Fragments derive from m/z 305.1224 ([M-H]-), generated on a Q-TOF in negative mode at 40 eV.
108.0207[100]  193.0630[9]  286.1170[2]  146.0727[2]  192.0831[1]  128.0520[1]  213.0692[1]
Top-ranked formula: C15H16F2N4O. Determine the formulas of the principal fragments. 108.0207 C4H2N3O-. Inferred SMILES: O=C(Nc1cnn(Cc2ccncc2)c1)C1CCC(F)(F)C1. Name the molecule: 3,3-difluoro-N-{1-[(pyridin-4-yl)methyl]-1H-pyrazol-4-yl}cyclopentane-1-carboxamide.
